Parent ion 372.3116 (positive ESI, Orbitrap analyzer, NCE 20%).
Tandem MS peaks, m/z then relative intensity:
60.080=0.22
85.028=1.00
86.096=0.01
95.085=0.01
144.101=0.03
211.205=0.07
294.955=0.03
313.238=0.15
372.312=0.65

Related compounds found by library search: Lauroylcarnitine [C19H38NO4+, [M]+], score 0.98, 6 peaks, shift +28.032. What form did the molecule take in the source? [M]+. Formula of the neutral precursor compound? C21H42NO4+. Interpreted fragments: 313.238 C18H33O4+, 211.205 C14H27O+, 144.101 C7H14NO2+, 85.028 C4H5O2+, 60.080 C3H10N+. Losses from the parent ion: C3H9N (trimethylamine) to 313.238. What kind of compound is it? Organic nitrogen compounds > Organonitrogen compounds > Quaternary ammonium salts. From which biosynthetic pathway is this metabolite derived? Fatty acids / Fatty esters / Fatty acyl carnitines. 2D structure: C(CCCCCCCCCCCC)C(=O)OC(CC(=O)O)C[N+](C)(C)C. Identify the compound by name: Tetradecanoylcarnitine. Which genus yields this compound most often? Homo.
